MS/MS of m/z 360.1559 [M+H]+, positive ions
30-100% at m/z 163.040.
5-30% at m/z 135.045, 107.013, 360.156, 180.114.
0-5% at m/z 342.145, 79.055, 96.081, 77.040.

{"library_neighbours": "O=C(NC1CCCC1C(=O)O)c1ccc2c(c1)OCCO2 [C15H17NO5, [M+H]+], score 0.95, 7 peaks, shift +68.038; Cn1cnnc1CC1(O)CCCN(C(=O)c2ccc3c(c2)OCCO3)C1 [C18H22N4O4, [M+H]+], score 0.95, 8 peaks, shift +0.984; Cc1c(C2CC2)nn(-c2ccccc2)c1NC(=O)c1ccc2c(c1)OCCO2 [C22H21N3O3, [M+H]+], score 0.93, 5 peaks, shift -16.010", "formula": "C18H21N3O5", "fragments": "180.114 C9H14N3O+; 163.040 C9H7O3+; 135.045 C8H7O2+; 107.013 C6H3O2+", "rdbe": "10", "smiles": "Cc1noc(CC2(O)CCCN(C(=O)c3ccc4c(c3)OCCO4)C2)n1", "name": "1-(2,3-dihydro-1,4-benzodioxine-6-carbonyl)-3-[(3-methyl-1,2,4-oxadiazol-5-yl)methyl]piperidin-3-ol", "instrument": "Bruker timsTOF Pro 2", "collision_energy": "stepped 20/40/60 eV", "ccs": "184.4"}
